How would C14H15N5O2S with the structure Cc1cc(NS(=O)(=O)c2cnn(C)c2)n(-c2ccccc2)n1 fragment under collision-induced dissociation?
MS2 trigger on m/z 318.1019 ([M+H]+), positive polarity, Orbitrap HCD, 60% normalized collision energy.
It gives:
big peaks, > 30 %: m/z 172.0869 [C10H10N3+] 145.0759 [C9H9N2+] 131.0603
mid-size peaks, 5–30 %: m/z 155.0602 [C10H7N2+] 92.0494 130.0651 132.0681 156.0681 [C10H8N2+] 173.0948 [C10H11N3+] 42.0338
small peaks, ≤ 5 %: m/z 104.0494 129.0573 145.0066 [C4H5N2O2S+] 118.0651 65.0385 157.0762 [C10H9N2+]
